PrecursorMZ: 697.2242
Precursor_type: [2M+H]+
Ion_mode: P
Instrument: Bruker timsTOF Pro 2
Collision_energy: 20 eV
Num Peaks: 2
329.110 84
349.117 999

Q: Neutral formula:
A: C18H15F3N2O2
Q: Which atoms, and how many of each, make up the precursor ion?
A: C36H31F6N4O4+
Q: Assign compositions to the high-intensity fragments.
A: 329.110 C18H15F2N2O2+
Q: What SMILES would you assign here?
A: O=C1CC(C(=O)NCc2ccc(C(F)(F)F)cc2)c2ccccc2N1
Q: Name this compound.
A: 2-oxo-N-{[4-(trifluoromethyl)phenyl]methyl}-1,2,3,4-tetrahydroquinoline-4-carboxamide
